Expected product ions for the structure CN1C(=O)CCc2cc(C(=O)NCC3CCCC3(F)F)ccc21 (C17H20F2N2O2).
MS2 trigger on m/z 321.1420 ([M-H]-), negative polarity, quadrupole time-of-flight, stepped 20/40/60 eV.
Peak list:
Mass,RelativeIntensity,label
160.077,16,C10H10NO-
203.083,11,C11H11N2O2-
203.088,3,C13H12FO-
281.128,8,C17H17N2O2-
301.137,100,C17H18FN2O2-
321.142,15,C17H19F2N2O2-
